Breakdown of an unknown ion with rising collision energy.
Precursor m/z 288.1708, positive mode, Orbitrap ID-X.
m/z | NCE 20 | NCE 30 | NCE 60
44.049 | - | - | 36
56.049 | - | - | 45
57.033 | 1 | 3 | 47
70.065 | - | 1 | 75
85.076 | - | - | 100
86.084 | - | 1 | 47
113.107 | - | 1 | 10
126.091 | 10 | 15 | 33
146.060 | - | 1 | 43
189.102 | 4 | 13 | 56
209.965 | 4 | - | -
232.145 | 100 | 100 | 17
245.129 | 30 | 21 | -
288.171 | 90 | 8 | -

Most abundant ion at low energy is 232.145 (C13H18N3O+); at high energy it is 85.076 (C4H9N2+).
{"adduct": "[M+H]+", "fragments": "245.129 C14H17N2O2+, 232.145 C13H18N3O+, 189.102 C11H13N2O+, 146.060 C9H8NO+, 126.091 C7H12NO+, 113.107 C6H13N2+, 86.084 C4H10N2+, 85.076 C4H9N2+", "formula": "C16H21N3O2", "smiles": "CCC(=O)N1CCN(CCOc2ccccc2C#N)CC1"}
